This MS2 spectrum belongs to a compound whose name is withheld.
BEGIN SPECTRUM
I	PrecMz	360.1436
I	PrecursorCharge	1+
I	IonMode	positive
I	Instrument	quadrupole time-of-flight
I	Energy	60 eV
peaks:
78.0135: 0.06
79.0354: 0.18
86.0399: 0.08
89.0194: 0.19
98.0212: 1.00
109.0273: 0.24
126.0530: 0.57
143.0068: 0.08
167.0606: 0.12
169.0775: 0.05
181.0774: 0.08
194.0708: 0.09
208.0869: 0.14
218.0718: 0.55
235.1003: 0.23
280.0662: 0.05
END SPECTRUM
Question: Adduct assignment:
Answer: [M+H-H2O]+
Question: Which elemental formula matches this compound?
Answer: C18H18F3N5O
Question: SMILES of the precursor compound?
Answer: Cc1nn(-c2ccccc2)c2nc(C(=O)NC(CCN)C(F)(F)F)ccc12
